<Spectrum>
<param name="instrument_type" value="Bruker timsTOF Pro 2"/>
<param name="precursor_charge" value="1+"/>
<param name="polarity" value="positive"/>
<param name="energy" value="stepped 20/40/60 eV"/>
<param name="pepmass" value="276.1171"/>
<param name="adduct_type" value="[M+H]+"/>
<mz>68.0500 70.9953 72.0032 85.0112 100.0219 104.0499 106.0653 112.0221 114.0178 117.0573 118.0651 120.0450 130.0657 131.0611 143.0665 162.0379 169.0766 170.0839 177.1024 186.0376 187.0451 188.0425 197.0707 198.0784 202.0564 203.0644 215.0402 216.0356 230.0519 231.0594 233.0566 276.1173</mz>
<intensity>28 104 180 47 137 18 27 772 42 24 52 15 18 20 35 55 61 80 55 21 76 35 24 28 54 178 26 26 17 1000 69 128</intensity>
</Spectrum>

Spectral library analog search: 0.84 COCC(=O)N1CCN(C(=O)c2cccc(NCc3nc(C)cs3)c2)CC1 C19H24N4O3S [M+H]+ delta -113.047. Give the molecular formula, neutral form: C14H17N3OS. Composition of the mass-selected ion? C14H18N3OS+. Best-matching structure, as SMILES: CCNC(=O)c1cccc(NCc2nc(C)cs2)c1.
